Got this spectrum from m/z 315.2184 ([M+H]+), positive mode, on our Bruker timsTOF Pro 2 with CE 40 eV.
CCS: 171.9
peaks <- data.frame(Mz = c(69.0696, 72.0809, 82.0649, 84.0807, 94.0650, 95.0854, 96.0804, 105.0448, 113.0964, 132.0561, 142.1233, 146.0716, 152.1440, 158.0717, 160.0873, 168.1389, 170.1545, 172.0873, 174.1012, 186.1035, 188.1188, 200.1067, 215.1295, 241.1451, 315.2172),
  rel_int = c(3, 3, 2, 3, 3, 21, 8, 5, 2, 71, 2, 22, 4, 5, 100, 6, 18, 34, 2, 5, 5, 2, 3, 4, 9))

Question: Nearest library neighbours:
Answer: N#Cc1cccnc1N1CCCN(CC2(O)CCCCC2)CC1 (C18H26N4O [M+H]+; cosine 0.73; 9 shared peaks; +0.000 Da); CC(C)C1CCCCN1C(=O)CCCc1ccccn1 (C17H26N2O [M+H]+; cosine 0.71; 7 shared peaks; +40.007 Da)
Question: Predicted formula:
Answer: C18H26N4O
Question: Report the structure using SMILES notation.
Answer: c1cnc(N2CCCN(CC3CCC(C)(C)O3)CC2)c(C#N)c1
